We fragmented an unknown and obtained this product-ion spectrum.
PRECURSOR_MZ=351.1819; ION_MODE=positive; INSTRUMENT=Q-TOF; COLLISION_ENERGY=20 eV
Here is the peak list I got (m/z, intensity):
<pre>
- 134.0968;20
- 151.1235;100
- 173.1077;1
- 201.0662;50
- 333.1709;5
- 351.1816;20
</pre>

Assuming [M+H]+, subtracting the adduct gives 351.1819 - 1.0073 = 350.1746 Da for the neutral.
Mass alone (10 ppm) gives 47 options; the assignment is C20H22N4O2, error +1.0 ppm, RDBE 12.
Fragment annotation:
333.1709 C20H21N4O+, loss of water (H2O)
201.0662 C11H9N2O2+, loss of C9H14N2
151.1235 C9H15N2+, loss of C11H8N2O2
134.0968 C9H12N+, loss of C11H11N3O2
The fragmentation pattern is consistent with c1cccnc1C(NC(=O)CCc1nc2ccccc2c(=O)[nH]1)C(C)C, formula C20H22N4O2.
